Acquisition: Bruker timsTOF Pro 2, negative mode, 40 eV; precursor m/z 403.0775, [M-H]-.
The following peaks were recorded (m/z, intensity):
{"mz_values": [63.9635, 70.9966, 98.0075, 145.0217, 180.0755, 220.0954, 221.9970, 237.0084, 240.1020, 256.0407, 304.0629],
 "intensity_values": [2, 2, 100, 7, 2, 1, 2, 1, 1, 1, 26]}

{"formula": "C17H19F3N2O2S2", "smiles": "Cc1csc(C2(NS(=O)(=O)Cc3cccc(C(F)(F)F)c3)CCCC2)n1"}
